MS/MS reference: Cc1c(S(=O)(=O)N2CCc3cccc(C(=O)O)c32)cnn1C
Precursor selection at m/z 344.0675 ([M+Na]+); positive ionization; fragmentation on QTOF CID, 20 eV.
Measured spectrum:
184.038,195 <C9H7NNaO2+>
185.045,999 <C9H8NNaO2+>
262.100,89
300.077,90 <C13H15N3NaO2S+>
344.068,257 <C14H15N3NaO4S+>
